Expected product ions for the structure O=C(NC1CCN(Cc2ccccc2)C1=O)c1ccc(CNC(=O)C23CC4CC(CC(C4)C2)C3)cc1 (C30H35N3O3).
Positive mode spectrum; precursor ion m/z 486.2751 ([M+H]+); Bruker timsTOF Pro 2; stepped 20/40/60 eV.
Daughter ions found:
Tall: 135.1173 / 296.1650 / 486.2759
Medium: 91.0543 / 174.0917
Short: 468.2638
